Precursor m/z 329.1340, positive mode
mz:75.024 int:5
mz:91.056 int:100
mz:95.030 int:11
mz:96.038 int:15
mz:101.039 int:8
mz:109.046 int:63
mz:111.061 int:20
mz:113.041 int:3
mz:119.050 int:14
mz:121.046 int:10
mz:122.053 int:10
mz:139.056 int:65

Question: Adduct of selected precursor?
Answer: [M+H]+
Question: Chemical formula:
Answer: C15H21FN2O3S
Question: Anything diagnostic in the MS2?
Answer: 109.046 = fluorobenzyl
Question: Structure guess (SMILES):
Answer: CC(NC(=O)NCC1CCC1)c1ccc(S(C)(=O)=O)c(F)c1
Question: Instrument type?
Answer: Bruker timsTOF Pro 2
Question: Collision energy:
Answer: 60 eV
Question: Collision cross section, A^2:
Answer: 177.4
